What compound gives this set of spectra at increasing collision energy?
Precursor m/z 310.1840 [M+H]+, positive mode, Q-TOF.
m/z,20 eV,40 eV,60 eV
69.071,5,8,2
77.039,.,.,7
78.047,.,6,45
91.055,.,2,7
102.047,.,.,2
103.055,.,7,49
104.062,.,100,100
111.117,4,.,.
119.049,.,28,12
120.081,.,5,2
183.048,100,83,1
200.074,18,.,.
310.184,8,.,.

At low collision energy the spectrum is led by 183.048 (C9H11O2S+); at high energy, 104.062 (C8H8+) takes over.
Formula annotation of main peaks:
200.074 C9H14NO2S+; 183.048 C9H11O2S+; 104.062 C8H8+; 103.055 C8H7+; 78.047 C6H6+
What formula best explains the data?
C17H27NO2S
Best-matching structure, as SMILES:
CCCC(NCc1cccc(CS(C)(=O)=O)c1)C1CCC1
